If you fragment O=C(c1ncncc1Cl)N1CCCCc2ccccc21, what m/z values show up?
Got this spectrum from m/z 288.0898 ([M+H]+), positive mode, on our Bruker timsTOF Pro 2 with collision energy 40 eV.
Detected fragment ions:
+++ (over 30%): 112.990 [C4H2ClN2+]	132.081 [C9H10N+]	146.097 [C10H12N+]	147.105 [C10H13N+]	174.092 [C11H12NO+]
++ (5 to 30%): 85.979	118.065 [C8H8N+]	119.073 [C8H9N+]	131.073 [C9H9N+]	132.045 [C8H6NO+]	210.067
+ (up to 5%): 117.058 [C8H7N+]	129.070 [C10H9+]	140.985 [C5H2ClN2O+]	183.079	218.048 [C11H9ClN3+]	246.042 [C12H9ClN3O+]
